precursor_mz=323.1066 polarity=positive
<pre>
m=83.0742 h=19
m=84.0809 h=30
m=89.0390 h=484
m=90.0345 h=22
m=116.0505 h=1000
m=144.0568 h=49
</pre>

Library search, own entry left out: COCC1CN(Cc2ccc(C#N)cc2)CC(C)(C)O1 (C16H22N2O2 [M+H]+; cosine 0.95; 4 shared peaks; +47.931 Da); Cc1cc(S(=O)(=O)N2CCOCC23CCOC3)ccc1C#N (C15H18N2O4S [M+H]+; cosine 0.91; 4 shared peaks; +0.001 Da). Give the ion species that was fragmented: [M+H]+. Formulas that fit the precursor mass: C7H20ClFN6O3S (+1.0 ppm), C15H18N2O4S (+1.8 ppm), C19H10N6 (+8.2 ppm), C12H22N2O4S2 (-8.6 ppm); 68 CHNOPSFCl formulas within 10 ppm. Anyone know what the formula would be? C15H18N2O4S. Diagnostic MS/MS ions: 84.0809 = tetrahydropyridinium (piperidine type). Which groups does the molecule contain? carboxylic acid; nitrile; sulfonamide; benzene ring; piperidine. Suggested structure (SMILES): OC(=O)CC1CCCCN1S(=O)(=O)c1cccc(CC#N)c1. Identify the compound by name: 2-{1-[3-(cyanomethyl)benzenesulfonyl]piperidin-2-yl}acetic acid. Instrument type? Bruker timsTOF Pro 2. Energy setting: 60 eV. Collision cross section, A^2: 163.3.
